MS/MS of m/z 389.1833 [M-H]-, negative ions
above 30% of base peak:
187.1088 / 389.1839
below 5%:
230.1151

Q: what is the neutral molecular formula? C19H26N4O5
Identify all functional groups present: carboxylic acid; lactam; tertiary amine; urea; benzene ring; morpholine
Annotation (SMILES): C(C(=O)O)N(C)CC1CN(C(=O)NC2CC(=O)N(c3ccccc3)C2)CCO1
Give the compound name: 2-[methyl({4-[(5-oxo-1-phenylpyrrolidin-3-yl)carbamoyl]morpholin-2-yl}methyl)amino]acetic acid
Instrument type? Bruker timsTOF Pro 2
Collision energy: 20 eV
Collision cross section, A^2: 194.0
